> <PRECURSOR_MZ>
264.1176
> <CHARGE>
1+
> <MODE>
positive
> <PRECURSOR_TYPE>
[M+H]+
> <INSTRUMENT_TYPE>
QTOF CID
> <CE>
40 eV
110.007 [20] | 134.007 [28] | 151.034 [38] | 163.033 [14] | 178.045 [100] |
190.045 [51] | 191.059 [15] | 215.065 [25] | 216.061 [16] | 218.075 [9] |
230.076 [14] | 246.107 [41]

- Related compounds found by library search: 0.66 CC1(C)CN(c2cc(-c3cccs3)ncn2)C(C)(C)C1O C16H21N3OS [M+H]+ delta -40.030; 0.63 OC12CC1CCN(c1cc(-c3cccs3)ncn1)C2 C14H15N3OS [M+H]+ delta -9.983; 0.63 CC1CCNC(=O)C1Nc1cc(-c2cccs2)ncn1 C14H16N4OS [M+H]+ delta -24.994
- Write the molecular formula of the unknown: C13H17N3OS
- Compound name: 2-methyl-1-{[6-(thiophen-2-yl)pyrimidin-4-yl]amino}butan-2-ol
- Proposed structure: C(C)(O)(CC)CNc1cc(-c2cccs2)ncn1
